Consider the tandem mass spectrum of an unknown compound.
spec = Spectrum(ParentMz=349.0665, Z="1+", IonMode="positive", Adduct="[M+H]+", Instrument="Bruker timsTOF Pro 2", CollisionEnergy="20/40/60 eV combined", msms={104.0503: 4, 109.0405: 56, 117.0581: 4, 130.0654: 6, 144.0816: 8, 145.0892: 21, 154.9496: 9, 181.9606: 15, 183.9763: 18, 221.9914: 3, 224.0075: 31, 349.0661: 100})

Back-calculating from [M+H]+, 349.0665 - 1.0073 yields a neutral mass of 348.0592 Da.
Allowing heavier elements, C15H17BrN4O fits at +1.9 ppm (RDBE 9).
What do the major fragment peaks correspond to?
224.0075 C10H11BrN+, loss of C5H7N3O
183.9763 C7H7BrN+, loss of C8H11N3O
181.9606 C7H5BrN+, loss of C8H13N3O
154.9496 C6H4Br+, loss of C9H14N4O
145.0892 C10H11N+, loss of C5H7BrN3O
144.0816 C10H10N+, loss of C5H8BrN3O
109.0405 C5H5N2O+, loss of C10H13BrN2
Structure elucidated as Cn1cnc(C(=O)NC2CCN(c3ccccc3Br)C2)c1; its formula is C15H17BrN4O.
